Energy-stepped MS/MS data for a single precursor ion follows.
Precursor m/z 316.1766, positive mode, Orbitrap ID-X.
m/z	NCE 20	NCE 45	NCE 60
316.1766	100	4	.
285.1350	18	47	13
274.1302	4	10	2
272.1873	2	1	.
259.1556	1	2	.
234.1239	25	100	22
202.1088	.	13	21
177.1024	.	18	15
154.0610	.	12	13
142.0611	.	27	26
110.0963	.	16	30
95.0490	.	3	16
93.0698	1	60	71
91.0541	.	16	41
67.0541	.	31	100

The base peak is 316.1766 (C16H22N5O2+) when the collision energy is low and 67.0541 (C5H7+) when it is high.
Ionized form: [M+H]+
For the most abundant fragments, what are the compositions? 285.1350 C15H17N4O2+, 274.1302 C13H16N5O2+, 234.1239 C12H16N3O2+, 154.0610 C6H8N3O2+, 142.0611 C5H8N3O2+, 110.0963 C7H12N+, 93.0698 C7H9+, 91.0541 C7H7+
So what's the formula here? C16H21N5O2
Please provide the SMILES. Cc1cnn(C2CC3CCC(C2)N3c2cc(=O)n(C)c(=O)[nH]2)c1
